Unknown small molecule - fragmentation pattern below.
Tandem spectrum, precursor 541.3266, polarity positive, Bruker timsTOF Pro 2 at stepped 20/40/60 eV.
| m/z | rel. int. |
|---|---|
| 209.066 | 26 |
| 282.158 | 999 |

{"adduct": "[2M+Na]+", "formula": "C15H21N3O", "smiles": "CC(C)N(C)C(=O)NCCc1ccc2[nH]ccc2c1", "name": "1-[2-(1H-indol-5-yl)ethyl]-3-methyl-3-(propan-2-yl)urea"}
